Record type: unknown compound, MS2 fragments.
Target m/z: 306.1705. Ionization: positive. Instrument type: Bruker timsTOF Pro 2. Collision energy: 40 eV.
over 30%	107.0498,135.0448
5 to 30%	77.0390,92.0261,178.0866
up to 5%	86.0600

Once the [M+H]+ adduct is accounted for, M = 306.1705 - 1.0073 = 305.1632 Da.
Only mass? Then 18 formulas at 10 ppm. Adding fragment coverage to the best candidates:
C17H23NO4 +1.7 ppm, 100%
C18H19N5 -2.7 ppm, 36%
C11H24N5O3P +5.1 ppm, 41%
C15H20FN5O -6.4 ppm, 100%
C8H22F3N7S +7.5 ppm, 88%
Coverage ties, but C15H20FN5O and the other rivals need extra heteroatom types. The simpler C17H23NO4 is right (+1.7 ppm; RDBE 7).
Fragment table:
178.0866 C10H12NO2+, loss of C7H12O2
135.0448 C8H7O2+, loss of C9H17NO2; methylenedioxybenzyl or methoxybenzoyl
107.0498 C7H7O+, loss of C10H17NO3
92.0261 C6H4O+, loss of C11H20NO3
86.0600 C4H8NO+, loss of C13H16O3
77.0390 C6H5+, loss of C11H19NO4; phenyl
Product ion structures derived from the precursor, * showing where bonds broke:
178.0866 *CCN(*)C(=O)c1cccc(OC)c1
135.0448 *C(=O)c1cccc(OC)c1
107.0498 *c1cccc(OC)c1
92.0261 *Oc1cccc(*)c1
Structure: C1OCCN(C(=O)c2cccc(OC)c2)C1C1CCCC1O (C17H23NO4).
